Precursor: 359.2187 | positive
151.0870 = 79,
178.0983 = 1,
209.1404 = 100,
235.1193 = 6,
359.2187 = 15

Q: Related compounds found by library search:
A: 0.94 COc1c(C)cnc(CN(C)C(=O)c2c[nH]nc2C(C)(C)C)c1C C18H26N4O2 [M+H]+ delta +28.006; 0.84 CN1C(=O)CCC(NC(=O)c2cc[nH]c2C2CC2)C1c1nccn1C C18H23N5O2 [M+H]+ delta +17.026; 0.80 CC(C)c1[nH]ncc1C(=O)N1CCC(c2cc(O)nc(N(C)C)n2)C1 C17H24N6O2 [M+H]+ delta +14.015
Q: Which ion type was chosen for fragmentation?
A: [M+H]+
Q: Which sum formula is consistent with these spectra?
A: C18H26N6O2
Q: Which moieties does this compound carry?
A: amide; pyrrolidine; pyrazole
Q: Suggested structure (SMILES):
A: CNC(=O)C1CN(C(=O)c2c(C)n[nH]c2C(C)C)CC1c1cnn(C)c1
Q: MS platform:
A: Bruker timsTOF Pro 2
Q: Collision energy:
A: 20 eV
Q: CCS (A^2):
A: 189.7
